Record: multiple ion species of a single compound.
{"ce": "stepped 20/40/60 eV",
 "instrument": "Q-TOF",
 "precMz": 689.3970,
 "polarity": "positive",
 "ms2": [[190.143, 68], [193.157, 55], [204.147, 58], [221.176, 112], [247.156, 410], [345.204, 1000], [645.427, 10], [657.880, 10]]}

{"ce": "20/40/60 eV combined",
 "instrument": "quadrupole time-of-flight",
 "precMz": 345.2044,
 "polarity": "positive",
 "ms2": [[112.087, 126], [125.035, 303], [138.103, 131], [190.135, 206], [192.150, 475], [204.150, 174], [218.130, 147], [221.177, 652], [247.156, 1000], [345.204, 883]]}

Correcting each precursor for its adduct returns 344.1949 from 689.3970 as [2M+H]+, 344.1971 from 345.2044 as [M+H]+.
Empirical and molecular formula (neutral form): C17H24N6O2. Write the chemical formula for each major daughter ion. from the [M+H]+ precursor, 247.156 C13H19N4O+, 221.177 C12H21N4+, 192.150 C11H18N3+, 190.135 C11H16N3+, 125.035 C5H5N2O2+. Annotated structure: CC(C)c1n[nH]c(C2CN(C(=O)c3c[nH]c(=O)n3C)CC2C2CC2)n1.
